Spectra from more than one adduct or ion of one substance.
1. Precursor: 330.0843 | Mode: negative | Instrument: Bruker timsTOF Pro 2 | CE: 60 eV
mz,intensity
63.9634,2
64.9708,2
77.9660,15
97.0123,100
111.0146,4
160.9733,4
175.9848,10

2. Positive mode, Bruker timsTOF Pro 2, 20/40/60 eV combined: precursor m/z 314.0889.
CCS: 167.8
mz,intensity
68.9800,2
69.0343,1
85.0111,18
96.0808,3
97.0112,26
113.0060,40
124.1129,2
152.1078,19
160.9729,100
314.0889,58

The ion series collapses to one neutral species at 331.0916 from 330.0843 as [M-H]-, 331.0922 from 314.0889 as [M+H-H2O]+.
Chemical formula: C14H21NO4S2. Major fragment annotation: from the [M+H-H2O]+ precursor, 160.9729 C5H5O2S2+; 152.1078 C9H14NO+; 97.0112 C5H5S+; 85.0111 C4H5S+. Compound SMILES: Cc1csc(S(=O)(=O)N2CCCCC2CCCC(=O)O)c1. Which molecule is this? 4-{1-[(4-methylthiophen-2-yl)sulfonyl]piperidin-2-yl}butanoic acid.
